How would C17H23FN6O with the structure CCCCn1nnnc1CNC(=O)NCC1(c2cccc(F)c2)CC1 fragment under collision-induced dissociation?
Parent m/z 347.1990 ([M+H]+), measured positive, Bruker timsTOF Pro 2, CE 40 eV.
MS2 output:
peak_mz      INTENSITY    annotation
--------------------------------------
182.1058     49           C7H12N5O+
156.1254     370          C6H14N5+
149.0770     288          C10H10F+
127.0989     999          C5H11N4+
126.0422     111          C3H4N5O+
121.0470     52           C8H6F+
109.0457     221          C7H6F+
100.0629     228          C2H6N5+
71.0357      563          CH3N4+
CCS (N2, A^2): 178.2
